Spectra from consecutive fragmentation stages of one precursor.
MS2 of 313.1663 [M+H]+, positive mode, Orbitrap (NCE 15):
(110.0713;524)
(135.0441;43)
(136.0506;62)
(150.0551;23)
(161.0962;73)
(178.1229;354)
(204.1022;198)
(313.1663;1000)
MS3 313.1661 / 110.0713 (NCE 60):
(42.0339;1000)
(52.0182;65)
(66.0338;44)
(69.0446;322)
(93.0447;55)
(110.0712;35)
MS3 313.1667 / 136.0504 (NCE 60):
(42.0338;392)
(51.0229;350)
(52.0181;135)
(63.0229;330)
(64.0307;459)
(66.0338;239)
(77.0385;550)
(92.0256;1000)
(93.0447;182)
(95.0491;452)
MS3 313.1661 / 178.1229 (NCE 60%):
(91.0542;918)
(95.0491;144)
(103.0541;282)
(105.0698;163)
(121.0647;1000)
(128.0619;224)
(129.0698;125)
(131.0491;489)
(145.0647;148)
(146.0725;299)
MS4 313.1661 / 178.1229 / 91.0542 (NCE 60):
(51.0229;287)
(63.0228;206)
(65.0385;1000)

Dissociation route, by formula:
C17H21N4O2+, minus C12H13NO2 gives C5H8N3+
C17H21N4O2+, minus C11H15NO gives C6H6N3O+
C17H21N4O2+, minus C6H5N3O gives C11H16NO+, minus C4H9NO gives C7H7+
Formula	C17H20N4O2
Smiles	COc1ccc(C2CCCN2C(=O)Nc2ccnc(C)n2)cc1
